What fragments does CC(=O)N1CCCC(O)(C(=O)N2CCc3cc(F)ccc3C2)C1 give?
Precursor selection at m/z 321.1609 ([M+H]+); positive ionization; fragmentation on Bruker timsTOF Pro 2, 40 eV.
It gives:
Moderate, 5–30 %: 110.061,123.061 [C8H8F+],132.082,135.062 [C9H8F+],142.087 [C7H12NO2+],150.072 [C9H9FN+],160.057 [C10H7FN+],279.151 [C15H20FN2O2+] | Major, > 30 %: 100.076 [C5H10NO+],152.088 [C9H11FN+],178.067 [C10H9FNO+]
